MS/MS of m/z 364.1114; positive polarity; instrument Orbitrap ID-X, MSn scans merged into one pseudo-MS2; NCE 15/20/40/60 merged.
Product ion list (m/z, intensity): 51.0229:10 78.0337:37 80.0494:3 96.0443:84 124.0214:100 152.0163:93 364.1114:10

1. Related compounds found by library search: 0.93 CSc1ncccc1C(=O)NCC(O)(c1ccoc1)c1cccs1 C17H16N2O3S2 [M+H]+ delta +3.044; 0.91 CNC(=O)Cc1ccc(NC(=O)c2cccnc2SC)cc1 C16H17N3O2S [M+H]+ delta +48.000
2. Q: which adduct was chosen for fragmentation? [M+H]+
3. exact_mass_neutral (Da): 363.1041
4. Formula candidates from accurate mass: C20H17N3O2S (-0.1 ppm), C28H13N (-1.9 ppm), C10H18N7O6P (-4.1 ppm), C18H22NO3PS (-4.6 ppm); 54 CHNOPSFCl formulas within 5 ppm
5. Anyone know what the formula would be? C20H17N3O2S
6. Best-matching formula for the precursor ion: C20H18N3O2S+
7. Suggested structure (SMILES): C(Sc1ccccn1)C(=O)NN=Cc1cccc(Oc2ccccc2)c1
8. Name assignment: N'-(3-phenoxybenzylidene)-2-(2-pyridinylsulfanyl)acetohydrazide
